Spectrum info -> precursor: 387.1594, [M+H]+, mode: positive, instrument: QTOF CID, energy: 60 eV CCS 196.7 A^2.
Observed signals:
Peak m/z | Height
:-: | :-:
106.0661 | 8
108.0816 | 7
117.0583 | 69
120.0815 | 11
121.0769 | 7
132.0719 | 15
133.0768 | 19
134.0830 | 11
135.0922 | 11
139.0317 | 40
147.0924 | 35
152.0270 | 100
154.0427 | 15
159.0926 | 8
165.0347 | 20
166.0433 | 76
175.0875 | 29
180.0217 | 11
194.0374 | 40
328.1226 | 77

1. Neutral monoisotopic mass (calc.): 386.1510
2. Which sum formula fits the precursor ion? C20H24ClN4O2+
3. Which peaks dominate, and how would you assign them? 328.1226 C18H19ClN3O+; 166.0433 C9H9ClN+; 152.0270 C8H7ClN+
4. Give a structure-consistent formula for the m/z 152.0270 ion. C8H7ClN+
5. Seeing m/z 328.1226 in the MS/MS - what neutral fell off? C2H5NO
6. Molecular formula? C20H23ClN4O2
7. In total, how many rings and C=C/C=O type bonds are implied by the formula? 11
8. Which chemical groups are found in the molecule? amide, secondary amine, benzene ring, imidazole, aryl chloride
9. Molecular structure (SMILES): O=C(Cn1cnc2c1CCNC21CCOCC1)N1Cc2cccc(Cl)c2C1
